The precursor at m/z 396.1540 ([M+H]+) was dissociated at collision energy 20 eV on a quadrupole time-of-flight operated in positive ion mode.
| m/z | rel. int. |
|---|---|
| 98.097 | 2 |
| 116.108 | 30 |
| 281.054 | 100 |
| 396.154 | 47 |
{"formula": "C19H20F3N3O3", "smiles": "CN(CC1CC(O)C1)C(=O)Nc1ccc(Oc2ccc(C(F)(F)F)cc2)nc1", "name": "3-methyl-3-{[(1s,3s)-3-hydroxycyclobutyl]methyl}-1-{6-[4-(trifluoromethyl)phenoxy]pyridin-3-yl}urea"}
